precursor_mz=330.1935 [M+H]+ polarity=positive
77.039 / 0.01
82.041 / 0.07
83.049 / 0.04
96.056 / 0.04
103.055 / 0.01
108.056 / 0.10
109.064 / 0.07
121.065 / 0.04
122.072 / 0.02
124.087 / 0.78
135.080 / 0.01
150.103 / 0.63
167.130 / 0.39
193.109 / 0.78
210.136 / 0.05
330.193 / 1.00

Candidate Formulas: C17H23N5O2 (+3.2 ppm), C12H24ClN9 (+5.8 ppm), C12H21F2N9 (-7.8 ppm); 25 CHNOPSFCl formulas within 10 ppm
Formula: C17H23N5O2
Smiles: CC(NC(=O)NC(C)c1nnc2n1CCCC2)c1cccc(O)c1
Name: 1-[(1S)-1-(3-hydroxyphenyl)ethyl]-3-(1-{5H,6H,7H,8H-[1,2,4]triazolo[4,3-a]pyridin-3-yl}ethyl)urea
Instrument: Bruker timsTOF Pro 2
Collision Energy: 20/40/60 eV combined
Ccs: 171.0
